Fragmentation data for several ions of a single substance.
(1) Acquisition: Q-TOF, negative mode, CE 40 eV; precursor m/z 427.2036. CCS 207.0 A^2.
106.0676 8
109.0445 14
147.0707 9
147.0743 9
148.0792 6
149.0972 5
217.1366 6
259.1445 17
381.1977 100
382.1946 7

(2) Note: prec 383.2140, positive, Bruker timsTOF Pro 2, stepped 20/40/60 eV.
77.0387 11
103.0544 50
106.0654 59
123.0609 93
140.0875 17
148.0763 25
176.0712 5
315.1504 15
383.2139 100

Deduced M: 382.2054 from 427.2036 as [M+HCOO]-, 382.2067 from 383.2140 as [M+H]+.
{"formula": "C23H27FN2O2", "fragments": "from the [M+HCOO]- precursor, 381.1977 C23H26FN2O2-; 259.1445 C15H19N2O2-; 109.0445 C7H6F-", "smiles": "c1cc(NC(C)=O)ccc1CC(=O)N(CCc1ccc(F)cc1)C1CCCC1", "name": "N-cyclopentyl-2-(4-acetamidophenyl)-N-[2-(4-fluorophenyl)ethyl]acetamide"}
